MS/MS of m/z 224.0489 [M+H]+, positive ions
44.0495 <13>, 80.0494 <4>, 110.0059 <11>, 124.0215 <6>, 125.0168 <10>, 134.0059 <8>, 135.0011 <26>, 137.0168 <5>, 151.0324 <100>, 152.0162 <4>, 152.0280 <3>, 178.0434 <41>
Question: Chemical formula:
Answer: C9H9N3O2S
Question: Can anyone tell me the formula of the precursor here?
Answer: C9H10N3O2S+
Question: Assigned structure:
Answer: CC(Nc1ncnc2sccc12)C(=O)O
Question: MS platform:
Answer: Orbitrap ID-X
Question: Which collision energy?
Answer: 60% (normalized)
